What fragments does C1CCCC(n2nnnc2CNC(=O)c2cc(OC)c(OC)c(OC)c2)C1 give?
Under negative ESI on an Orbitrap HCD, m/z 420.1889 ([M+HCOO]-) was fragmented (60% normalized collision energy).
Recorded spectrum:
41.0142 ... 3; 42.0094 ... 31; 44.9978 ... 12; 123.0925 ... 100; 210.0770 ... 6 C10H12NO4-; 233.0566 ... 3; 292.1056 ... 3 C12H14N5O4-.
